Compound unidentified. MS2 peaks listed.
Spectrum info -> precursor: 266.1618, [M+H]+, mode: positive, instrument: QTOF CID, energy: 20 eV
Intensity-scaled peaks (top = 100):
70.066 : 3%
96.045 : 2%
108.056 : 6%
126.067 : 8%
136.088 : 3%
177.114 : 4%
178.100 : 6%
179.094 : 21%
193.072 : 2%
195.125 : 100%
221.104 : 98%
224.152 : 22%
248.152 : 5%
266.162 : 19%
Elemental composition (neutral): C12H19N5O2
Candidate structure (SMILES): CCNC(=O)N1CCC(n2ccc(NC(C)=O)n2)C1
